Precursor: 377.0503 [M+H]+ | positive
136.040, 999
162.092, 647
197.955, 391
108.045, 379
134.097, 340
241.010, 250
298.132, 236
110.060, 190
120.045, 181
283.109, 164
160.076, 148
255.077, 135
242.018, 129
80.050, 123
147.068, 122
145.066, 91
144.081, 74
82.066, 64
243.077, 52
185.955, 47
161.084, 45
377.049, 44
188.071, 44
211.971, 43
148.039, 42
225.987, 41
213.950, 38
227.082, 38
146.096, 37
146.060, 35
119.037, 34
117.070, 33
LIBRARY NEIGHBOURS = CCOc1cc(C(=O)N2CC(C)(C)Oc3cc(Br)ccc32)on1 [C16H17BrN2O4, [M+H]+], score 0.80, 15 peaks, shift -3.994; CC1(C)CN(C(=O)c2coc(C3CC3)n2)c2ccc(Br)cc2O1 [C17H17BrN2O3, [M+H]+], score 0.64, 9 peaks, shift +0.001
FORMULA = C17H17BrN2O3
SMILES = CC1(C)CN(C(=O)c2cc(C3CC3)no2)c2ccc(Br)cc2O1
INSTRUMENT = Bruker timsTOF Pro 2
COLLISION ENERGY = 40 eV
CCS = 180.6
